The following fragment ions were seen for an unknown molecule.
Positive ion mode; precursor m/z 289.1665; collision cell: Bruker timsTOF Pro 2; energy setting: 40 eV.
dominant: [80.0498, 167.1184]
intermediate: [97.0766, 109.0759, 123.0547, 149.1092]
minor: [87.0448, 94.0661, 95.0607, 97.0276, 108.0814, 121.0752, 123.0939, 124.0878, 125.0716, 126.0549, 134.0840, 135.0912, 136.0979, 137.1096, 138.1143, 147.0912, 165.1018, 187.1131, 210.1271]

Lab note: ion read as [M+H]+, so M = 289.1665 - 1.0073 = 288.1592 Da.
Q: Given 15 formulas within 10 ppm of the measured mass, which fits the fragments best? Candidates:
C12H21FN4O3 -1.9 ppm, 98%
C15H20N4O2 +2.1 ppm, 98%
C8H17FN10O +7.4 ppm, 98%
C12H24N4O2S -9.6 ppm, 98%
Tied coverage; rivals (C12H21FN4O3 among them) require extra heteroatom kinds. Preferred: C15H20N4O2, +2.1 ppm, RDBE 8.
Can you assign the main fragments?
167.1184 C9H15N2O+, loss of C6H6N2O
165.1018 C9H13N2O+, loss of C6H8N2O
149.1092 C9H13N2+, loss of C6H8N2O2
123.0547 C6H7N2O+, loss of C9H14N2O
109.0759 C6H9N2+, loss of C9H12N2O2
97.0766 C5H9N2+, loss of C10H12N2O2
80.0498 C5H6N+, loss of C10H15N3O2
Possible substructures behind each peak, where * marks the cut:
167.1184 *C1CCOC1c1cnn(C)c1C
165.1018 *C1CCOC1c1cnn(C)c1C
123.0547 *C(=O)NCc1ccc[nH]1
109.0759 *C(*)c1cnn(C)c1C
Identified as Cc1c(C2OCCC2C(=O)NCc2ccc[nH]2)cnn1C (molecular formula C15H20N4O2).
